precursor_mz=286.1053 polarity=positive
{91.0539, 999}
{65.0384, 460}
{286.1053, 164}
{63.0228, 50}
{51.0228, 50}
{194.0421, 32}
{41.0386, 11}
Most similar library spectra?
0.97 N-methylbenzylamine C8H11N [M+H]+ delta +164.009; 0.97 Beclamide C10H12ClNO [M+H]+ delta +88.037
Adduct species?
[M+H]+
Which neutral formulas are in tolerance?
C14H14F3NO2 (+1.3 ppm), C6H17Cl2N9 (-1.3 ppm), C10H16N5O3P (-3.7 ppm); 17 CHNOPSFCl formulas within 5 ppm
Neutral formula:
C14H14F3NO2
Fragment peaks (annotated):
194.0421 C7H7F3NO2+, 91.0539 C7H7+, 65.0384 C5H5+, 63.0228 C5H3+, 51.0228 C4H3+
Degree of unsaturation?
7
Moieties:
carboxylic acid, tertiary amine, benzene ring, piperidine, pyrrolidine, trifluoromethyl
Substance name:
3-Benzyl-5-(trifluoromethyl)-3-azabicyclo[3.1.0]hexane-1-carboxylic acid
Structure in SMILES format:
O=C(O)C12CN(Cc3ccccc3)CC1(C(F)(F)F)C2
MS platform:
Orbitrap ID-X, MSn scans merged into one pseudo-MS2
CE:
NCE 20/30/40/60 merged
